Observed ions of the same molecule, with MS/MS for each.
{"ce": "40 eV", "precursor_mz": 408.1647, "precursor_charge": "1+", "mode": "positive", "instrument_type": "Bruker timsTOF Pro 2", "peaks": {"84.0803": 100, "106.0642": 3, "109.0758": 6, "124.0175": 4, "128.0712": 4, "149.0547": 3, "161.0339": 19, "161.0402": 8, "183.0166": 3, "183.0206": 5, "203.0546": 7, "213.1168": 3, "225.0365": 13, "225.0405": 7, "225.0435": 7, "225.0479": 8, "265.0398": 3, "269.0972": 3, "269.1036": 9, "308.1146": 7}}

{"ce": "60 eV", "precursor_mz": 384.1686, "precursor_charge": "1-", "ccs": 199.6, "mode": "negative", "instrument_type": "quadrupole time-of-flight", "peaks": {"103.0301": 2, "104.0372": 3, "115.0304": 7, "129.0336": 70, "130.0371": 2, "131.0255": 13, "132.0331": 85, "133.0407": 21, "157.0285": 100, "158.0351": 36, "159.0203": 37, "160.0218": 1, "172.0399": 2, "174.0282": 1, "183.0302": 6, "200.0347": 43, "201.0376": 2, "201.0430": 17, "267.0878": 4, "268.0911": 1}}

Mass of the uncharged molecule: 385.1755 from 408.1647 as [M+Na]+; 385.1759 from 384.1686 as [M-H]-.
Neutral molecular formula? C19H23N5O4. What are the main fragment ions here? from the [M+Na]+ precursor, 269.1036 C14H13N4O2+, 225.0405 C11H5N4O2+, 225.0365 C9H6N4NaO2+, 161.0339 C8H5N2O2+, 84.0803 C5H10N+. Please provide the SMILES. CC(C)(C)OC(=O)NC1(c2noc(-c3cccc4[nH]c(=O)[nH]c34)n2)CCCC1.
